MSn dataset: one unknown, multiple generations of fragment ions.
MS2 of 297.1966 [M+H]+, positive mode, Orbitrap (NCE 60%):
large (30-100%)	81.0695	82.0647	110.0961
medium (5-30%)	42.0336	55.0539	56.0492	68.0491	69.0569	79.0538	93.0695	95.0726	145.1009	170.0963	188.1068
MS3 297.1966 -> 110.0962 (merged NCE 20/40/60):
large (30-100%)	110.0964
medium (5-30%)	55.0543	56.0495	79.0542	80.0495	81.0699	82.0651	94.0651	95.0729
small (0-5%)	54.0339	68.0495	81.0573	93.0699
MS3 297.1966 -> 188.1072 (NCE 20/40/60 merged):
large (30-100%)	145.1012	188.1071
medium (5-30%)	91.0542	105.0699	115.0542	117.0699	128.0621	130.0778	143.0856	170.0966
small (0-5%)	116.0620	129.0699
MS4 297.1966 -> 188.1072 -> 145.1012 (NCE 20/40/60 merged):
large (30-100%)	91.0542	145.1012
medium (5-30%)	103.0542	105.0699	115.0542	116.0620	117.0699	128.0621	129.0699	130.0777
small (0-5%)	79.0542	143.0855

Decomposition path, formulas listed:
C19H25N2O+ -(C12H13NO)-> C7H12N+
C19H25N2O+ -(C7H11N)-> C12H14NO+ -(CHNO)-> C11H13+
Formula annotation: C19H24N2O. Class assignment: Isoquinolones and derivatives. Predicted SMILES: O=C1c2cccc3c2C(CCC3)CN1C1CN2CCC1CC2. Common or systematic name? Palonosetron.
